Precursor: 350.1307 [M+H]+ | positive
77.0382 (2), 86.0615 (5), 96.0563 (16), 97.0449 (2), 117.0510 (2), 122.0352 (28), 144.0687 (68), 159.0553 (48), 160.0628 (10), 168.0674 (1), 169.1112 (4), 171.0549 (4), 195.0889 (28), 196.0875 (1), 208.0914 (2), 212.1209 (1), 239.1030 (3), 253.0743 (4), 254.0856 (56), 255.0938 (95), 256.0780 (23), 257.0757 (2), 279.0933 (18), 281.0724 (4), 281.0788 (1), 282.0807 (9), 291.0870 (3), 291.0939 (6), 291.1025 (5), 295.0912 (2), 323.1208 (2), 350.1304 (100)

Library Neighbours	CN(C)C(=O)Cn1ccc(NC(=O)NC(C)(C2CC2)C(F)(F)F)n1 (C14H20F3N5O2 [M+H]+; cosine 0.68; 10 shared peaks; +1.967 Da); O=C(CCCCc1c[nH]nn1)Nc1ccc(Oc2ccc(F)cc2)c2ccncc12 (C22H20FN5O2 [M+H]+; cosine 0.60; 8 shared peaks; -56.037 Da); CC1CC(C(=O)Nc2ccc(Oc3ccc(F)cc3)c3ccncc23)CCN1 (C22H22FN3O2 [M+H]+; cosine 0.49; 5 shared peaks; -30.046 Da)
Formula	C20H16FN3O2
Diagnostic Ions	77.0382 = phenyl
Smiles	N#CCCCC(=O)Nc1ccc(Oc2ccc(F)cc2)c2ccncc12
Instrument	Bruker timsTOF Pro 2
Collision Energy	40 eV
Ccs	183.7
